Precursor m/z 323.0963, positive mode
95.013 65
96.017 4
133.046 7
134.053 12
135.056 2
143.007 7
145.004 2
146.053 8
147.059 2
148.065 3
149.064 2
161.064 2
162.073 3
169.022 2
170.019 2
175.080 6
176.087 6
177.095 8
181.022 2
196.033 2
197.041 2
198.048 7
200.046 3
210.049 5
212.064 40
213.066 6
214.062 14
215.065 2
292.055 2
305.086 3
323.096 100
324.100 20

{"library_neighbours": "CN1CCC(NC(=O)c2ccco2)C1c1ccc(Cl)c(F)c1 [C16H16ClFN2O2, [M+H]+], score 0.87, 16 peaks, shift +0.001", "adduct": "[M+H]+", "candidate_formulas": "C11H13F3N4O4 (+0.4 ppm), C12H17F2N2O4P (-1.2 ppm), C16H16ClFN2O2 (+1.8 ppm), C11H17Cl2FN6 (+4.5 ppm); 70 CHNOPSFCl formulas within 10 ppm", "formula": "C16H16ClFN2O2", "fragments": "212.064 C11H12ClFN+, 177.095 C11H12FN+, 146.053 C10H7F+, 134.053 C9H7F+, 95.013 C5H3O2+", "groups": "amide, tertiary amine, benzene ring, pyrrolidine, furan, aryl fluoride, aryl chloride", "smiles": "c1(C2C(NC(=O)c3ccoc3)CCN2C)ccc(Cl)c(F)c1", "instrument": "Bruker timsTOF Pro 2", "collision_energy": "20/40/60 eV combined", "ccs": "175.5"}
